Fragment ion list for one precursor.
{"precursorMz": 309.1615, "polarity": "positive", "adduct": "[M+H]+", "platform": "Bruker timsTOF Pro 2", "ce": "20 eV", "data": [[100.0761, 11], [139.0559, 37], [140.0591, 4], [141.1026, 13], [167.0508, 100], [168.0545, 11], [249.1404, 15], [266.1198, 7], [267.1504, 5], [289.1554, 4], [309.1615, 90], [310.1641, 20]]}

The [M+H]+ assignment implies a neutral mass of 309.1615 - 1.0073 = 308.1542 Da.
With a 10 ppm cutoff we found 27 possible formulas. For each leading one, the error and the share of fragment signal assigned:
C9H21FN8OS -0.3 ppm, 83%
C16H21FN2O3 +2.0 ppm, 86%
C12H20N8S +3.4 ppm, 47%
C11H22ClFN6O +4.7 ppm, 70%
C14H21ClN6 +8.4 ppm, 46%
Fragment-based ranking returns C16H21FN2O3; error = +2.0 ppm, RDBE = 7.
How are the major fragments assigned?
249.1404 C14H18FN2O+, loss of C2H4O2
167.0508 C9H8FO2+, loss of C7H14N2O
141.1026 C7H13N2O+, loss of C9H9FO2
139.0559 C8H8FO+, loss of C8H14N2O2
100.0761 C5H10NO+, loss of C11H12FNO2
Interpreted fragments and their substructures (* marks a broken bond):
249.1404 *C(c1ccc(F)cc1)N1CCCN(C(C)=O)CC1
167.0508 *C(C(=O)OC)c1ccc(F)cc1
141.1026 *N1CCCN(C(C)=O)CC1
139.0559 *C(=O)C(*)c1ccc(F)cc1
Correct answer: COC(=O)C(c1ccc(F)cc1)N1CCCN(C(C)=O)CC1 with formula C16H21FN2O3
